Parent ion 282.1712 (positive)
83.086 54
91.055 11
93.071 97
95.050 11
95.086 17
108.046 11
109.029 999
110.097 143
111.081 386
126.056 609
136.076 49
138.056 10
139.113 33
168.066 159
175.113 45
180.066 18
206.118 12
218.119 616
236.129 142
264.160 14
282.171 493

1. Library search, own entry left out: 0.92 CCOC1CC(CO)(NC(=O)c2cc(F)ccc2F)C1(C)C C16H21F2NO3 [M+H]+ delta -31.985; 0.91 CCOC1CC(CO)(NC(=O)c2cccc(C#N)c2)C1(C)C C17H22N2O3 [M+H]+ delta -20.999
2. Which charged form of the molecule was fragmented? [M+H]+
3. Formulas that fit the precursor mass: C15H23NO4 (+4.3 ppm), C13H25F2NOS (+5.1 ppm), C10H21F2N5O2 (-8.6 ppm), C16H24FNS (+9.2 ppm), C8H20FN7O3 (+9.8 ppm); 14 CHNOPSFCl formulas within 10 ppm
4. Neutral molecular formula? C15H23NO4
5. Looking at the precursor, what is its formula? C15H24NO4+
6. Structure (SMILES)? CCOC1CC(CO)(NC(=O)c2occc2C)C1(C)C
7. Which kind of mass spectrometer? Bruker timsTOF Pro 2
8. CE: 20 eV
